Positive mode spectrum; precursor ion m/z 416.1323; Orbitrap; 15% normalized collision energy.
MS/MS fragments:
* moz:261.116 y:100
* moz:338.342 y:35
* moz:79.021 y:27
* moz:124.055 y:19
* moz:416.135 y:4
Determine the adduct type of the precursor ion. [M+H]+
Give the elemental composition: C22H22FNO4S
Elucidated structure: O(CC(O)CN(c1ccc(F)cc1)S(=O)(=O)c1ccc(C)cc1)c1ccccc1
